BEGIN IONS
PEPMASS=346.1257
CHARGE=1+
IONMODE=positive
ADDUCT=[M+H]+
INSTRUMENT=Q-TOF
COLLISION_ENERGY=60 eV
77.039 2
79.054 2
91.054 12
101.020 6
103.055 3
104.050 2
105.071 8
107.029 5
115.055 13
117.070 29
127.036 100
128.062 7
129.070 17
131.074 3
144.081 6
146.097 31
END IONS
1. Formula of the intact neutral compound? C19H17F2NO3
2. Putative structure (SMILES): O=C(Cc1cc(F)ccc1F)N1CCC(C(=O)O)(c2ccccc2)C1
